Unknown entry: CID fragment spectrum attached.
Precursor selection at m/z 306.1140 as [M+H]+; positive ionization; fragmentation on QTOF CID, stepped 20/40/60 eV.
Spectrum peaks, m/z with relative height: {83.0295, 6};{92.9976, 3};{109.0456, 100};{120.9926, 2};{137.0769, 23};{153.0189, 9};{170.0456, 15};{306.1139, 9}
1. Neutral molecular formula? C16H16FNO4
2. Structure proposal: COC(=O)c1coc(C(=O)NC(C)Cc2ccc(F)cc2)c1
